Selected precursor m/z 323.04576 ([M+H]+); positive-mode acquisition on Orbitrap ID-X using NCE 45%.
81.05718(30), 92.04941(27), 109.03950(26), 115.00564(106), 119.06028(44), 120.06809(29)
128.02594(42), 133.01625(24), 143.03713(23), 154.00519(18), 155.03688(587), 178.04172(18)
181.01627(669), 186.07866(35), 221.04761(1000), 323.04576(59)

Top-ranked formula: C14H12Cl2N4O. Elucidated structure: Clc1ccc2oc(N3CC(Cn4cc(Cl)cn4)C3)nc2c1.
